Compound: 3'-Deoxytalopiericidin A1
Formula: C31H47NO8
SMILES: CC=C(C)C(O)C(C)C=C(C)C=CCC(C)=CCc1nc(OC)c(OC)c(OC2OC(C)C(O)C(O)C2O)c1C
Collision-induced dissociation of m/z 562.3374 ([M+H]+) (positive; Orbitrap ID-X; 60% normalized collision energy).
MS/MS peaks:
moz: 55.054, rel: 7, ann: C4H7+; moz: 57.070, rel: 8, ann: C4H9+; moz: 67.054, rel: 22, ann: C5H7+; moz: 85.065, rel: 89, ann: C5H9O+; moz: 93.070, rel: 7, ann: C7H9+; moz: 95.085, rel: 37, ann: C7H11+; moz: 105.070, rel: 7, ann: C8H9+; moz: 107.085, rel: 8, ann: C8H11+; moz: 119.086, rel: 15, ann: C9H11+; moz: 133.101, rel: 7, ann: C10H13+; moz: 154.086, rel: 7, ann: C8H12NO2+; moz: 167.058, rel: 8, ann: C8H9NO3+; moz: 168.066, rel: 54, ann: C8H10NO3+; moz: 182.082, rel: 100, ann: C9H12NO3+; moz: 183.089, rel: 18, ann: C9H13NO3+; moz: 206.081, rel: 9, ann: C11H12NO3+; moz: 208.097, rel: 61, ann: C11H14NO3+; moz: 209.105, rel: 10, ann: C11H15NO3+; moz: 222.113, rel: 7, ann: C12H16NO3+; moz: 236.129, rel: 9, ann: C13H18NO3+
